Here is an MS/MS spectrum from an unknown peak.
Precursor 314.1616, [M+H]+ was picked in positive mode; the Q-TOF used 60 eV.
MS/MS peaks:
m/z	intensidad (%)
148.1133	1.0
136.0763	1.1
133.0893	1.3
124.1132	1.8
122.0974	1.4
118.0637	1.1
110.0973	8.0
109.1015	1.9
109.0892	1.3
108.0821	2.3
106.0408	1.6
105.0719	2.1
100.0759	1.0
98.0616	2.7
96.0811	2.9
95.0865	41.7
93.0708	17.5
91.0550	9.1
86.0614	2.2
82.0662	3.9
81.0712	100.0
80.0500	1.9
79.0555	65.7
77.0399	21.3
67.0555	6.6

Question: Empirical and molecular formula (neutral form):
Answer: C16H19N5O2
Question: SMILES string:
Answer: C1CN(C(=O)c2nc(-c3cnccn3)no2)CCC1C1CCC1
